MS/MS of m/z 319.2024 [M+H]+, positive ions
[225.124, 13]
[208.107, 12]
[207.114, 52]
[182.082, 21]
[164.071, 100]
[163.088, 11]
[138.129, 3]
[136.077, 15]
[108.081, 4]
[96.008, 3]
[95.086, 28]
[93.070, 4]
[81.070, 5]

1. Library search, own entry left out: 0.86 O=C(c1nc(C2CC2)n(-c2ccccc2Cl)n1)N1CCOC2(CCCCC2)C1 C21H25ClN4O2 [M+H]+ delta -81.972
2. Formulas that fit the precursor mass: C11H26N8OS (+0.3 ppm), C18H26N2O3 (+2.5 ppm), C16H28F2N2S (+3.1 ppm), C15H27F5O (-9.7 ppm); 17 CHNOPSFCl formulas within 10 ppm
3. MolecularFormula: C18H26N2O3
4. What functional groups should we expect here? amide; morpholine
5. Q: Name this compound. 4-(2-cyclopentyl-1,3-oxazole-4-carbonyl)-1-oxa-4-azaspiro[5.5]undecane
6. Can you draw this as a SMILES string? O=C(c1coc(C2CCCC2)n1)N1CCOC2(CCCCC2)C1
7. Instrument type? Bruker timsTOF Pro 2
8. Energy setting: 40 eV
9. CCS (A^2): 181.1
